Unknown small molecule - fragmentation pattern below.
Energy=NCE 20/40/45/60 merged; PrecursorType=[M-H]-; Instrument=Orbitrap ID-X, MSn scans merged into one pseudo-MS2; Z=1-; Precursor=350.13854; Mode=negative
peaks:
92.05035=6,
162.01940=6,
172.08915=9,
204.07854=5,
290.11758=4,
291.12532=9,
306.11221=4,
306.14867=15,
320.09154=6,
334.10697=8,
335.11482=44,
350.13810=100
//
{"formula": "C21H21NO4", "groups": "carboxylic acid, amide, ketone, benzene ring", "smiles": "CC1(C)C(=O)C(C)(C)c2cc(C(=O)Nc3ccc(C(=O)O)cc3)ccc21"}
